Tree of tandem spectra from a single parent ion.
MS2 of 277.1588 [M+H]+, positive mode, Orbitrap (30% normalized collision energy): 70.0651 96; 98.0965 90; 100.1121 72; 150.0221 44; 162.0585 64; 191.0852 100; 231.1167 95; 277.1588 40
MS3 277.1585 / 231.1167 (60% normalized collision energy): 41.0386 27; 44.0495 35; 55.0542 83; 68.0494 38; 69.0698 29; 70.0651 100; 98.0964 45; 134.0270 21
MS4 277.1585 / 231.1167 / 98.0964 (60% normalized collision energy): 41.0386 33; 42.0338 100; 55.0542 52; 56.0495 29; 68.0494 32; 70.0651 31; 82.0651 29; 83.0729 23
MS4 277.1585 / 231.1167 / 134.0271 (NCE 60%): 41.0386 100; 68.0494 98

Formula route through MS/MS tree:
C12H25N2O3S+, minus C2H6O gives C10H19N2O2S+, minus C4H7NO2S gives C6H12N+
C12H25N2O3S+, minus C2H6O gives C10H19N2O2S+, minus C6H11N gives C4H8NO2S+
FORMULA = C12H24N2O3S
SMILES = O=S(=O)(N1CCCCCC1)N1CCCC1CCO
